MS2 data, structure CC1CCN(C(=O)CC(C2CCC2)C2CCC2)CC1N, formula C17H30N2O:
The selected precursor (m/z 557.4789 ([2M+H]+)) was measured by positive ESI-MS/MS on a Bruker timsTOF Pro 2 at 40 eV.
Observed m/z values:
large: 279.2458
medium: 98.0976,115.1238,262.2154
small: 121.1018
CCS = 244.1
